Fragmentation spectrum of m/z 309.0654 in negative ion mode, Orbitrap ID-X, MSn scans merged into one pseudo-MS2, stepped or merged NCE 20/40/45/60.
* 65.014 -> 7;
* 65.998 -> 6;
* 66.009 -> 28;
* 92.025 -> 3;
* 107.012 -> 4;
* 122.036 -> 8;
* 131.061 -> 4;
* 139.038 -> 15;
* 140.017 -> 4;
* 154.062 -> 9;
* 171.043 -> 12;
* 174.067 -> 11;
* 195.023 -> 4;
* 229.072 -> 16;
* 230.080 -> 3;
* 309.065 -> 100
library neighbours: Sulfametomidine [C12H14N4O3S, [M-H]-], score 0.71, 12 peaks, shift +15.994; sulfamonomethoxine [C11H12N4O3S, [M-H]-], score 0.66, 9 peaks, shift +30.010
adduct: [M-H]-
candidate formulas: C7H14F4N4O3S (+1.3 ppm), C10H16F2N4OS2 (-2.2 ppm), C12H14N4O4S (-2.9 ppm), C13H20Cl2O4 (-3.8 ppm), C10H13F3N4O2S (+5.0 ppm); 35 CHNOPSFCl formulas within 5 ppm
formula: C12H14N4O4S
precursor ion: C12H13N4O4S-
smiles: COc1cc(NS(=O)(=O)c2ccc(N)cc2)nc(OC)n1
name: sulfadimethoxine
